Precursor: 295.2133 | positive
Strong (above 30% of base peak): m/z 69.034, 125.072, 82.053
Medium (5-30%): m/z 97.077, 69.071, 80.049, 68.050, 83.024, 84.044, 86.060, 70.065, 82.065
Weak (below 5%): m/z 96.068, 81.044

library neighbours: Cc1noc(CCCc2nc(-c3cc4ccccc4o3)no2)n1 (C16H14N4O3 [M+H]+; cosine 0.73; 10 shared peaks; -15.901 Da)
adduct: [M+H]+
formula: C15H26N4O2
precursor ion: C15H27N4O2+
smiles: c1(C)noc(CCCNC(=O)NCC2(CC)CCCC2)n1
instrument: Bruker timsTOF Pro 2
collision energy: 60 eV
ccs: 176.4
